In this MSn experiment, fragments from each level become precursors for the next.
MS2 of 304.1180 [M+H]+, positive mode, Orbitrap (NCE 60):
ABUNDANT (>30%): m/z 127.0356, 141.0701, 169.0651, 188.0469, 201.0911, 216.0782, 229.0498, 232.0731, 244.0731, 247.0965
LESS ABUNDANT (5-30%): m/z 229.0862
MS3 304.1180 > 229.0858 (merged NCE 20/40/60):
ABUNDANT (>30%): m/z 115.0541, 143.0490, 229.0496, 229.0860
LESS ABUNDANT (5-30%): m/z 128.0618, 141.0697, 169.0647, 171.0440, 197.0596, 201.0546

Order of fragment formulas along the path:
C16H18NO5+ -(C2H5NO2)-> C14H13O3+
What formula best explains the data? C16H17NO5
Which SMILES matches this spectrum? COc1ccc2c3c(c(=O)oc2c1OCC(N)=O)CCCC3
